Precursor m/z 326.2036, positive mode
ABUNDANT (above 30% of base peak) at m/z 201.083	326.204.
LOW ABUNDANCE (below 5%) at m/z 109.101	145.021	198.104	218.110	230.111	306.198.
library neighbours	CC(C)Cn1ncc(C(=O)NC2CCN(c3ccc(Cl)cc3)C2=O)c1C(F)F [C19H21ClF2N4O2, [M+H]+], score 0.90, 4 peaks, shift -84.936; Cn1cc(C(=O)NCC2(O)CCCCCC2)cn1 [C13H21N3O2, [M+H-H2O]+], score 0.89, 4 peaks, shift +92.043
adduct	[M+H-H2O]+
formula	C17H27F2N3O2
smiles	CC(C)Cn1ncc(C(=O)NCC2(O)CCCCCC2)c1C(F)F
instrument	Orbitrap ID-X
collision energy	NCE 15
